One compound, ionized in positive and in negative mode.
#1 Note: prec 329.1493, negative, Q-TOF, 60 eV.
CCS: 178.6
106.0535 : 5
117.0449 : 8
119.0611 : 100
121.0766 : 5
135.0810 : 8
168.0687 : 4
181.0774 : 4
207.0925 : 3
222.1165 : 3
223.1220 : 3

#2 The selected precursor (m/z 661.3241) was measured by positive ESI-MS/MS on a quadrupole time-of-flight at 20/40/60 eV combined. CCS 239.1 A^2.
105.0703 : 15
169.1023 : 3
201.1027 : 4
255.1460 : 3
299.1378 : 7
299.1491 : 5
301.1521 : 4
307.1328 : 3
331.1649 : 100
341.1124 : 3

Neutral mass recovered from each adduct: 330.1566 from 329.1493 as [M-H]-; 330.1584 from 661.3241 as [2M+H]+.
1. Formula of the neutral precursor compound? C18H22N2O4
2. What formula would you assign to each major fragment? from the [M-H]- precursor, 135.0810 C9H11O-; 121.0766 C7H9N2-; 119.0611 C7H7N2-; 117.0449 C7H5N2-; 106.0535 C6H6N2-
3. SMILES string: COCc1cccc(Cn2cc(C3OCCCC3C(=O)O)cn2)c1
